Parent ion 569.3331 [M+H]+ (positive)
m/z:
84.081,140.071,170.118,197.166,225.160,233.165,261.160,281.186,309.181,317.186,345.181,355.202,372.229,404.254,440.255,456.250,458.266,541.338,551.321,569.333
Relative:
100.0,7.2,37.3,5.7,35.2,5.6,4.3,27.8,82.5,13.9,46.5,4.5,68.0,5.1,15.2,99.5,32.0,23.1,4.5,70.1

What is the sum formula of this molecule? C31H44N4O6
State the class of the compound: Organic acids and derivatives > Carboxylic acids and derivatives > Amino acids, peptides, and analogues
Please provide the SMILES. CC(C)CC1NC(=O)C(Cc2ccccc2)NC(=O)C(CCCCCC(=O)C2CO2)NC(=O)C2CCCCN2C1=O
Instrument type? Orbitrap ID-X
Which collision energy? NCE 20
